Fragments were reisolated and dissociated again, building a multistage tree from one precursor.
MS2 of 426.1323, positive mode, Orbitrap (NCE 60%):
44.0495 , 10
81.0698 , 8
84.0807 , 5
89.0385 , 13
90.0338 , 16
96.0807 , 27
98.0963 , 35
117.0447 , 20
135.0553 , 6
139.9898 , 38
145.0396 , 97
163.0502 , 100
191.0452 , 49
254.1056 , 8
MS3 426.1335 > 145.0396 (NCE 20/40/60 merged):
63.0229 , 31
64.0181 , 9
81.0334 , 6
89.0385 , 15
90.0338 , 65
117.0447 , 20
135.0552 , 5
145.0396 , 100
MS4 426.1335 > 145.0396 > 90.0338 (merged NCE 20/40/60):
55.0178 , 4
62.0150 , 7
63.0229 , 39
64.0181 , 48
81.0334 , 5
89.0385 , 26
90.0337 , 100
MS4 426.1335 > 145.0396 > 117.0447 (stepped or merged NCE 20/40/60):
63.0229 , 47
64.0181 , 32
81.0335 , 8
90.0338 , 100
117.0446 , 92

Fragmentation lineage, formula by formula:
C21H21ClN5O3+ -(C13H16ClN3O2)-> C8H5N2O+ -(C2HNO)-> C6H4N+
C21H21ClN5O3+ -(C13H16ClN3O2)-> C8H5N2O+ -(CO)-> C7H5N2+
{"adduct": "[M+H]+", "formula": "C21H20ClN5O3", "smiles": "O=C(NCC1CCCN(C(=O)c2n[nH]c3ccccc3c2=O)C1)c1ccncc1Cl"}
